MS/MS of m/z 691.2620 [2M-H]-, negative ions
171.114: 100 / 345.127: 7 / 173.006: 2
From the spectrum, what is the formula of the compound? C18H22N2O3S
Which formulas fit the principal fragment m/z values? 171.114 C8H15N2O2-
Q: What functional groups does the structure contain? carboxylic acid, amide, tertiary amine, benzene ring, piperidine, thiophene
Please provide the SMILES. CN(CC(=O)O)C1CCN(C(=O)Cc2csc3ccccc23)CC1
Which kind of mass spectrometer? Bruker timsTOF Pro 2
Energy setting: 60 eV
Collision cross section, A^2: 267.1
